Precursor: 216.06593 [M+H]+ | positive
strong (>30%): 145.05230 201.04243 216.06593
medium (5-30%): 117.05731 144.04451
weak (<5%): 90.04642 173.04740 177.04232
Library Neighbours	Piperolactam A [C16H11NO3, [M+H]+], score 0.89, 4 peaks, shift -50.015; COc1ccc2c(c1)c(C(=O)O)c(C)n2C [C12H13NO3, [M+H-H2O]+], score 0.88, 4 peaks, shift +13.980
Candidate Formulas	C5H15ClN3O2P (-1.8 ppm), C12H9NO3 (+1.9 ppm), C6H15Cl2N3O (-2.6 ppm), C9H10FNO4 (-3.4 ppm); 6 CHNOPSFCl formulas within 5 ppm
Formula	C12H9NO3
Precursor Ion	C12H10NO3+
Fragments	201.04243 C11H7NO3+
Class	Furanoquinolines
Name	Robustine
Smiles	COc1c2ccoc2nc2c(O)cccc12
Reported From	Zanthoxylum simulans, Zanthoxylum avicennae, among others
Instrument	Orbitrap ID-X
Collision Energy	merged NCE 20/45/60
